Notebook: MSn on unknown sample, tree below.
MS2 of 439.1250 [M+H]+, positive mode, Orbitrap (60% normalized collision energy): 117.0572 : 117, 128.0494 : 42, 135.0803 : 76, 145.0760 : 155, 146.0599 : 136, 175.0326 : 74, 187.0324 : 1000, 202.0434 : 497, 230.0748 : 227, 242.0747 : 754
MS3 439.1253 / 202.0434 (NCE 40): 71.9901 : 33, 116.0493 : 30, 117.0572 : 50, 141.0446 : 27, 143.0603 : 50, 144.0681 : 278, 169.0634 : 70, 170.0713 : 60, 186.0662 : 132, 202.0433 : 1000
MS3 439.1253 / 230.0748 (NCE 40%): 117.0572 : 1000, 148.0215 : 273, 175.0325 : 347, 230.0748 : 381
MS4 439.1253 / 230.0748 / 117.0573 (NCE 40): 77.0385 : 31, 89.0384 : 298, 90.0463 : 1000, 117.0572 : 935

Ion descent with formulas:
C22H23N4O2S2+, minus C12H15NO2S gives C10H8N3S+
C22H23N4O2S2+, minus C10H11NO2S gives C12H12N3S+
What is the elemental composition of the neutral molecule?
C22H22N4O2S2
Report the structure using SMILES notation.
CCc1nn2c(CNS(=O)(=O)c3ccc4c(c3)CCC4)c(-c3ccccc3)nc2s1
Which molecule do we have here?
N-({2-ETHYL-6-PHENYLIMIDAZO[2,1-B][1,3,4]THIADIAZOL-5-YL}METHYL)-2,3-DIHYDRO-1H-INDENE-5-SULFONAMIDE
